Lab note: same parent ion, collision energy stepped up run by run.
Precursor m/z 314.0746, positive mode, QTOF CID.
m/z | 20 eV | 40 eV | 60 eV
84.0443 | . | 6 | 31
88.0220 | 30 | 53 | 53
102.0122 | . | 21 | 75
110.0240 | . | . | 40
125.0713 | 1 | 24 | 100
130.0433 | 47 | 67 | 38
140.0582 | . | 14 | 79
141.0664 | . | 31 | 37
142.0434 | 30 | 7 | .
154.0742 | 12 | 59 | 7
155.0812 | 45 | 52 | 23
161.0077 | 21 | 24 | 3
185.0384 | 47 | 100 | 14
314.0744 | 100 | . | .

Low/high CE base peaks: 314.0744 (C11H16N5O2S2+) / 125.0713 (C6H9N2O+).
ADDUCT: [M+H]+
FRAGMENTS: 185.0384 C7H9N2O2S+; 155.0812 C7H11N2O2+; 141.0664 C6H9N2O2+; 130.0433 C4H8N3S+; 125.0713 C6H9N2O+; 110.0240 C5H4NO2+; 102.0122 C2H4N3S+
FORMULA: C11H15N5O2S2
NAME: 6-({[5-(ethylamino)-1,3,4-thiadiazol-2-yl]sulfanyl}methyl)-1,3-dimethyl-1,2,3,4-tetrahydropyrimidine-2,4-dione
SMILES: CCNc1nnc(SCc2cc(=O)n(C)c(=O)n2C)s1
